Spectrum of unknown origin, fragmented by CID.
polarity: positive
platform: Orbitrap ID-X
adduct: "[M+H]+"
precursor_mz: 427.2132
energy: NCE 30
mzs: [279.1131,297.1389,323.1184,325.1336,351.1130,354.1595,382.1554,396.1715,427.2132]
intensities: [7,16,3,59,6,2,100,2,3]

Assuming [M+H]+, what neutral mass results? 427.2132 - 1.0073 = 426.2059 Da.
61 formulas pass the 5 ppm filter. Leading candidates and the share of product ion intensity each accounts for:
C17H28FN8O2P +0.6 ppm, 95%
C26H26N4O2 +0.8 ppm, 96%
C16H24F2N10O2 +1.8 ppm, 96%
C18H30N6O4S +2.3 ppm, 95%
Fragment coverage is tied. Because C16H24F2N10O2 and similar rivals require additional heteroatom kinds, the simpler C26H26N4O2 is chosen (+0.8 ppm; RDBE 16).
Working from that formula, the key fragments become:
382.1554 C24H20N3O2+, loss of dimethylamine or ethylamine (C2H7N)
351.1130 C23H15N2O2+, loss of C3H12N2
325.1336 C22H17N2O+, loss of C4H10N2O
297.1389 C21H17N2+, loss of C5H10N2O2
Chemical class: Indolecarboxylic acids and derivatives
Taken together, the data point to MEK inhibitor (C26H26N4O2; c1c(CN(C)C)cccc1N=C(c1ccccc1)c1c(O)[nH]c2cc(C(=O)NC)ccc12).
